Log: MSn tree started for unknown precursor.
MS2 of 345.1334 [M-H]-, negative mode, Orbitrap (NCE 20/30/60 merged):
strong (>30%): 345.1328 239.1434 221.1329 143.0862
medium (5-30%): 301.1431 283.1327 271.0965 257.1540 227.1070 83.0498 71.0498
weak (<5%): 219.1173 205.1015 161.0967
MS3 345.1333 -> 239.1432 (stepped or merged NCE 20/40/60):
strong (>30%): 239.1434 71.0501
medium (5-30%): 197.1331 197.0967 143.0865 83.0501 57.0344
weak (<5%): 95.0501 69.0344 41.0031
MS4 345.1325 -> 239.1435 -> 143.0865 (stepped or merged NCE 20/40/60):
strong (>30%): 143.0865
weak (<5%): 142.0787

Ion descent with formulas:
C19H21O6- -(C2H2O5)-> C17H19O- -(C6H8O)-> C11H11-
Q: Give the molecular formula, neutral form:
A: C19H22O6
Q: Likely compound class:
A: Diterpenoids
Q: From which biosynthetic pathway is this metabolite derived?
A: Terpenoids; Diterpenoids; Gibberellins
Q: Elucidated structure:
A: C123C=CC(O)C(C)(C(=O)O1)C2C(C(=O)O)C12CC(=C)C(O)(CCC13)C2
Q: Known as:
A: Gibberellins
